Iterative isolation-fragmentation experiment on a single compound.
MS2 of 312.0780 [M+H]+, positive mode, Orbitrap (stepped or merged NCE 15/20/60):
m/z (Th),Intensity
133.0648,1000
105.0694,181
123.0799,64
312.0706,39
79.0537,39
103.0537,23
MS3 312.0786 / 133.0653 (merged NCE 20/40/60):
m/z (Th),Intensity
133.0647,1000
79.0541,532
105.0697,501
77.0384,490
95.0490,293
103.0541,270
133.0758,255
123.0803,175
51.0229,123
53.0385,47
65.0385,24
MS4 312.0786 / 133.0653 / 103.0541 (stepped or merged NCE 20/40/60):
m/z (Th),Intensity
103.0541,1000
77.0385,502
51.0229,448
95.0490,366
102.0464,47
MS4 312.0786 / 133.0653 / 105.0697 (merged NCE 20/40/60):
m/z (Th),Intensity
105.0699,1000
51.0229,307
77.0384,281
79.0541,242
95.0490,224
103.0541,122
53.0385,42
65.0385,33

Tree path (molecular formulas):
C18H15ClNO2+, minus C9H6ClNO gives C9H9O+, minus CH2O gives C8H7+
C18H15ClNO2+, minus C9H6ClNO gives C9H9O+, minus CO gives C8H9+
Formula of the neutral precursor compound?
C18H14ClNO2
Top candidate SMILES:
Cc1ccc(C(=O)Oc2ccc(Cl)c3cccnc23)cc1C
